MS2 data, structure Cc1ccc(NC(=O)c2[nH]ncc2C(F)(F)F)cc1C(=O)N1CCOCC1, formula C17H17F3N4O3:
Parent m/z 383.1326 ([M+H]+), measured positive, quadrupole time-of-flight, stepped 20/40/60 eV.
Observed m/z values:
**> 30 %** 163.0119 [C5H2F3N2O+],296.0646 [C13H9F3N3O2+],383.1333 [C17H18F3N4O3+]
**5–30 %** 106.0656 [C7H8N+],134.0603 [C8H8NO+],143.0055 [C5HF2N2O+],248.0631 [C12H8F2N3O+],268.0696 [C12H9F3N3O+],276.0581 [C13H8F2N3O2+],363.1260 [C17H17F2N4O3+]
**≤ 5 %** 70.0290 [C3H4NO+],77.0386 [C6H5+],79.0542,107.0495,114.0554 [C5H8NO2+],160.0397 [C9H6NO2+],200.0609,220.0674 [C11H8F2N3+],221.1285 [C12H17N2O2+],228.0573 [C12H7FN3O+]
CCS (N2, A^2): 188.2
